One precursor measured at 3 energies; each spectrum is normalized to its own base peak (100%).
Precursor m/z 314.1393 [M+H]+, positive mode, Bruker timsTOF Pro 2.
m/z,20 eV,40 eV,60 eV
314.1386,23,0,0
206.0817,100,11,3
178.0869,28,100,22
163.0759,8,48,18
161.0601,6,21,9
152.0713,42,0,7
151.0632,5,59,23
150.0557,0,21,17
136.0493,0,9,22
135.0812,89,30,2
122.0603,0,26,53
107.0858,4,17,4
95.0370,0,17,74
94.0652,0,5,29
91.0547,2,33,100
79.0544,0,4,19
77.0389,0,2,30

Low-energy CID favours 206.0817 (C11H12NO3+), whereas high-energy CID favours 91.0547 (C7H7+).
Which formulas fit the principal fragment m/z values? 206.0817 C11H12NO3+; 178.0869 C10H12NO2+; 163.0759 C10H11O2+; 161.0601 C10H9O2+; 152.0713 C8H10NO2+; 151.0632 C8H9NO2+; 150.0557 C8H8NO2+; 135.0812 C9H11O+
Based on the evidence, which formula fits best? C18H19NO4
Substance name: N-(2,3-dihydro-1,4-benzodioxin-6-yl)-2-(4-methylphenoxy)propanamide
Propose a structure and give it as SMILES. Cc1ccc(OC(C)C(=O)Nc2ccc3c(c2)OCCO3)cc1
